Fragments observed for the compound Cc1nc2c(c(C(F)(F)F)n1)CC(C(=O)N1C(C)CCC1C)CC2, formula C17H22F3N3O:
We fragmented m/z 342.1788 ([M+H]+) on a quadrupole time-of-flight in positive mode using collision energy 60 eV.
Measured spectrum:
(77.0391; 43)
(79.0546; 26) "C6H7+"
(100.1128; 54) "C6H14N+"
(104.0502; 114)
(118.0663; 101)
(127.0361; 169)
(134.0410; 136)
(143.0616; 86)
(145.0774; 119)
(146.0846; 110)
(154.0475; 263)
(163.0677; 66)
(174.0536; 207) "C8H7F3N+"
(175.0639; 40)
(180.0502; 35)
(195.0740; 270)
(200.0566; 353) "C9H7F3N2+"
(213.0644; 455) "C10H8F3N2+"
(215.0800; 999) "C10H10F3N2+"
